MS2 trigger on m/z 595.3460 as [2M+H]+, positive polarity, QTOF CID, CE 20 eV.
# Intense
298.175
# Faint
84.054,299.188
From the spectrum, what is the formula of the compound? C14H23N3O4. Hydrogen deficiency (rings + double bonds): 5. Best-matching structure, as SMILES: CC(C)CN1CCN(C(=O)C2CCC(C(=O)O)N2)CC1=O. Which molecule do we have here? (2S,5R)-5-[4-(2-methylpropyl)-3-oxopiperazine-1-carbonyl]pyrrolidine-2-carboxylic acid.
